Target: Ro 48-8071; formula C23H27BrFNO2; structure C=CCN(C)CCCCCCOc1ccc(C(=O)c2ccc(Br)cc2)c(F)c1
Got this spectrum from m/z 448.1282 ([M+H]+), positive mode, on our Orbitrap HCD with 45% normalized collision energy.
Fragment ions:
| m/z | rel. int. |
|---|---|
| 44.0494 | 18 |
| 55.0541 | 18 |
| 58.0650 | 15 |
| 70.0649 | 15 |
| 72.0806 | 6 |
| 81.0697 | 9 |
| 83.0853 | 3 |
| 84.0806 | 9 |
| 112.1119 | 100 |
| 114.1276 | 8 |
| 139.0189 | 11 |
| 154.1590 | 6 |
| 182.9442 | 55 |
| 294.9775 | 8 |
| 406.0831 | 4 |
| 448.1300 | 4 |
